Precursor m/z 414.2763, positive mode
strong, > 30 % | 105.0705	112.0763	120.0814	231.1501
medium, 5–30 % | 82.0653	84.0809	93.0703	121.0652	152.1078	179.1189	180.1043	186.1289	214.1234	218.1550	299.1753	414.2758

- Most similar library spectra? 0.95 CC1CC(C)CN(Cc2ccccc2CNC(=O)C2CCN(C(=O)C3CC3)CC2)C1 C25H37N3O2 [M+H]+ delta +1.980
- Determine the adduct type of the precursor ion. [M+H]+
- Neutral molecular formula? C24H35N3O3
- Major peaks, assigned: 231.1501 C14H19N2O+; 120.0814 C8H10N+; 112.0763 C6H10NO+
- Report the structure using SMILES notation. CC1CN(Cc2ccccc2CNC(=O)C2CCN(C(=O)C3CC3)CC2)CC(C)O1
- MS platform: Bruker timsTOF Pro 2
- Energy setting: 40 eV
- Collision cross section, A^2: 197.7
